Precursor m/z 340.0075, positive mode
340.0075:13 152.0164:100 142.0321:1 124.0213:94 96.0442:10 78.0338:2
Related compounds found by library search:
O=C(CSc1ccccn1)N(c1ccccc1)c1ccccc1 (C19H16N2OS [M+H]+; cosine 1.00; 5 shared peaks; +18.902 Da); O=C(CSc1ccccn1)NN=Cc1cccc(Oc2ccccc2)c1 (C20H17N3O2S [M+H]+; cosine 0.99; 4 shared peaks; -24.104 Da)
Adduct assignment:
[M+H]+
Top-ranked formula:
C14H11Cl2N3OS
How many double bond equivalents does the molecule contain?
10
Which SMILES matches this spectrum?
O=C(CSc1ccccn1)NN=Cc1ccc(Cl)c(Cl)c1
Instrument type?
Orbitrap ID-X
Energy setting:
stepped or merged NCE 15/20/60
